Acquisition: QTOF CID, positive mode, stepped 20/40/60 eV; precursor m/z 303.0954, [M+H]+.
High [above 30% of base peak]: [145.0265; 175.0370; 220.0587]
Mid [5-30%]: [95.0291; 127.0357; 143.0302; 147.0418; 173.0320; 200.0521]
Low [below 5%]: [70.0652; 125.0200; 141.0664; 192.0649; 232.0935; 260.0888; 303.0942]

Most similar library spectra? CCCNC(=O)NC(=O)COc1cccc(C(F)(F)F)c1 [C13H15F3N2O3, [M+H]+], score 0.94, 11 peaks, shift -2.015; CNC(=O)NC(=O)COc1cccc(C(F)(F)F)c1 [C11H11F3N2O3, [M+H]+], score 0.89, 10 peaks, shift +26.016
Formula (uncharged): C13H13F3N2O3
Give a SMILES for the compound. C1CC1NC(=O)NC(=O)COc1cccc(C(F)(F)F)c1
